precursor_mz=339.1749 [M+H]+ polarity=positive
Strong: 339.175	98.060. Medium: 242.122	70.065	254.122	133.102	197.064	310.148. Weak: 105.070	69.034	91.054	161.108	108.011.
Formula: C17H26N2O3S
Fragments: 242.122 C12H20NO2S+; 98.060 C5H8NO+; 70.065 C4H8N+
Groups: amide; sulfone; secondary amine; benzene ring; pyrrolidine
Smiles: C1(C(=O)NCCS(=O)(=O)c2ccc(C(C)(C)C)cc2)CCNC1
Name: N-[2-(4-tert-butylbenzenesulfonyl)ethyl]pyrrolidine-3-carboxamide
Instrument: Bruker timsTOF Pro 2
Collision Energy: 20/40/60 eV combined
Ccs: 189.1
